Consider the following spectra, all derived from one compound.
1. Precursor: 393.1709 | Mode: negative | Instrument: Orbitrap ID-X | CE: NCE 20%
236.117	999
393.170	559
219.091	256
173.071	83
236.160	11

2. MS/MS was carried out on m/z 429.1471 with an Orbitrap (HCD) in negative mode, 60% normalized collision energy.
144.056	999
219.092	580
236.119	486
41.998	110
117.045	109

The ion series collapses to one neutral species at 394.1782 from 393.1709 as [M-H]-, 394.1777 from 429.1471 as [M+Cl]-.
FORMULA	C25H22N4O
FRAGMENTS	from the [M+Cl]- precursor, 236.119 C15H14N3-; 219.092 C15H11N2-; 144.056 C8H6N3-; 117.045 C7H5N2-; 41.998 CNO-
SMILES	O=C(Cn1ccc2ccccc21)NC(Cc1ccccc1)c1nc2ccccc2[nH]1
